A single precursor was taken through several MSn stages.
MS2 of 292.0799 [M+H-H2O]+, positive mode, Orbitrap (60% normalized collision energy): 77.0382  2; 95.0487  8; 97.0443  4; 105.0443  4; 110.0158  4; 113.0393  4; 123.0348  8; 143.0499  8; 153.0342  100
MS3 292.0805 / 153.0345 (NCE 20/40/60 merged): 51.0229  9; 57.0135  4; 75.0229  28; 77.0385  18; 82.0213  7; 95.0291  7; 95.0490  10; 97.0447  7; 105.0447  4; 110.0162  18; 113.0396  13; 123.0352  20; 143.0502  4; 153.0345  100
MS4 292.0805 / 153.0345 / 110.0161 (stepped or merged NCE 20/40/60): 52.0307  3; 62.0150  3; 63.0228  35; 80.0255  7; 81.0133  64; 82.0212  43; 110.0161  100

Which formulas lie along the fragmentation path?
C15H15FNO2S+, minus C7H9NS gives C8H6FO2+, minus C2H3O gives C6H3FO+
formula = C15H16FNO3S
smiles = O=C(NCC(C)(O)c1cccs1)c1ccc(OC)c(F)c1
